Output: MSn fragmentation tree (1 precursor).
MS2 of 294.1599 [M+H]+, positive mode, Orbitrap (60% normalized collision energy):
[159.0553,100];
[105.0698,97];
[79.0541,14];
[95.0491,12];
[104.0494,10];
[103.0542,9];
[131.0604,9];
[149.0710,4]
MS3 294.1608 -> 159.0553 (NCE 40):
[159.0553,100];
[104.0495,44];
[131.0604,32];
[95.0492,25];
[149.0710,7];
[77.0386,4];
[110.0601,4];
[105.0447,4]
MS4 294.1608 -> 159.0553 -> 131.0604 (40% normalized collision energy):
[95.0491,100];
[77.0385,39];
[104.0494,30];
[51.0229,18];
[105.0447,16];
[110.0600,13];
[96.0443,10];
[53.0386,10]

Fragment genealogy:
C18H20N3O+ -(C9H13N)-> C9H7N2O+ -(CO)-> C8H7N2+
Question: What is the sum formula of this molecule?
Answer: C18H19N3O
Question: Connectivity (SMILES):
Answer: Cc1cccc(CN(C)C(=O)c2cnn3ccc(C)cc23)c1
